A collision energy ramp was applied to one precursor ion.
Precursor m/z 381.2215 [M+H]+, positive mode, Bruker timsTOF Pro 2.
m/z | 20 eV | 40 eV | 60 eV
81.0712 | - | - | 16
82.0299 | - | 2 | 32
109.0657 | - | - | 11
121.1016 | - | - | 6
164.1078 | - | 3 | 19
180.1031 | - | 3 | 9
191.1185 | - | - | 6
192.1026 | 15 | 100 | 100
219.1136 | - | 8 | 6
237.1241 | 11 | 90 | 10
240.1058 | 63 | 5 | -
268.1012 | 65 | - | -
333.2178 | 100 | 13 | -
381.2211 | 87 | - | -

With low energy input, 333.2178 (C19H29N2O3+) is the prominent product ion; with high energy input, 192.1026 (C11H14NO2+) is.
Question: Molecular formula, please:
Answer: C20H32N2O3S
Question: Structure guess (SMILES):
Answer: CSCCC(C(=O)NC1CCCCCC1)N1C(=O)C2CCCCC2C1=O
